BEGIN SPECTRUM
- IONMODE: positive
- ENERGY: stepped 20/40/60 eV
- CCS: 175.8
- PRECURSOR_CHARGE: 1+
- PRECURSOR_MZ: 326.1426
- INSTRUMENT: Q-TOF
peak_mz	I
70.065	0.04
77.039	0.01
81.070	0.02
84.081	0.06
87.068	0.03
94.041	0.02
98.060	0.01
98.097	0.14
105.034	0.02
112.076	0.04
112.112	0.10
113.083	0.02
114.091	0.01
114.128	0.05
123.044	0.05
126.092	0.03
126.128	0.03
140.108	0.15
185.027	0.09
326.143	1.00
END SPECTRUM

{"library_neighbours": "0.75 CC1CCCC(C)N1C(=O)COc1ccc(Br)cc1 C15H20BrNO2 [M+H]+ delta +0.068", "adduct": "[M+H]+", "formula": "C16H23NO4S", "fragments": "185.027 C8H9O3S+, 140.108 C8H14NO+, 112.112 C7H14N+, 98.097 C6H12N+, 84.081 C5H10N+", "smiles": "CS(=O)(=O)c1cccc(OCC(=O)N2CCCCCCC2)c1"}
